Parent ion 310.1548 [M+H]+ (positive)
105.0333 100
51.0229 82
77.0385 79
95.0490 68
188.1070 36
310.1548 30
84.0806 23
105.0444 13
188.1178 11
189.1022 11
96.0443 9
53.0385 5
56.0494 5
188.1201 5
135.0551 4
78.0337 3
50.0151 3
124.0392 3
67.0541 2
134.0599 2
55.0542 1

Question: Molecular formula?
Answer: C18H19N3O2
Question: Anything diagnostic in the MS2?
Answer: 105.0333 = benzoyl; 84.0806 = tetrahydropyridinium (piperidine type); 77.0385 = phenyl
Question: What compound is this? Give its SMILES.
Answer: O=C(NC1CCCN(C(=O)c2ccccc2)C1)c1ccccn1
Question: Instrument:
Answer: Orbitrap ID-X, MSn scans merged into one pseudo-MS2
Question: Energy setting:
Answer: stepped or merged NCE 20/30/40/60
